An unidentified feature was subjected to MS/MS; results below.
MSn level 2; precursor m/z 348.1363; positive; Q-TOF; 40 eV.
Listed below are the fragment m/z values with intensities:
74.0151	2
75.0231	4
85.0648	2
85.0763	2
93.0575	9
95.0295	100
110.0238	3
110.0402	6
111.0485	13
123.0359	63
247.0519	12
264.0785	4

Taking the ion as [M+H]+, the neutral mass is 348.1363 - 1.0073 = 347.1290 Da.
There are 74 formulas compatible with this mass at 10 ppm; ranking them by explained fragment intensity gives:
C10H18FN9O2S +0.6 ppm, 100%
C17H18FN3O4 +2.6 ppm, 100%
C15H15F2N7O -4.6 ppm, 100%
C12H19ClFN7O2 +5.0 ppm, 100%
The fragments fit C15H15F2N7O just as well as C17H18FN3O4, but the true formula is C17H18FN3O4 (+2.6 ppm, RDBE 10).
Here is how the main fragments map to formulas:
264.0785 C12H11FN3O3+, loss of C5H8O
247.0519 C12H8FN2O3+, loss of C5H11NO
95.0295 C6H4F+, loss of C11H15N3O4
93.0575 C6H7N+, loss of C11H12FN2O4
75.0231 C6H3+, loss of C11H16FN3O4
The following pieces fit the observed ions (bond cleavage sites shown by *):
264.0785 *NC(=O)c1nn(-c2ccc(F)cc2)c(OC)cc1=O
247.0519 *C(=O)c1nn(-c2ccc(F)cc2)c(OC)cc1=O
95.0295 *c1ccc(F)cc1
75.0231 *c1ccc(*)cc1
It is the C17H18FN3O4 compound drawn as COc1cc(=O)c(C(=O)NCC2CCCO2)nn1-c1ccc(F)cc1.
